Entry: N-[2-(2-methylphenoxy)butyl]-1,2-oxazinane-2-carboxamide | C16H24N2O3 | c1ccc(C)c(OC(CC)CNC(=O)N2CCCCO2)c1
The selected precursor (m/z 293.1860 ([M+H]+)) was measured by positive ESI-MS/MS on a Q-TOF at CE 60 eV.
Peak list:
Ion m/z, Relative, ion
68.050, 6, C4H6N+
69.058, 7, C4H7N+
86.061, 100, C4H8NO+
88.077, 10, C4H10NO+
91.055, 2, C7H7+
114.055, 12, C5H8NO2+
